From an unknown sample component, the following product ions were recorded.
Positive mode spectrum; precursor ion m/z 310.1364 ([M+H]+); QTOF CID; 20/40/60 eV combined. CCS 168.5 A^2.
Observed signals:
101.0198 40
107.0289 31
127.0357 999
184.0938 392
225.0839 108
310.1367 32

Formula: C15H17F2N3O2
Smiles: Cc1cc(NC(=O)C(C)N(C)Cc2ccc(F)cc2F)on1
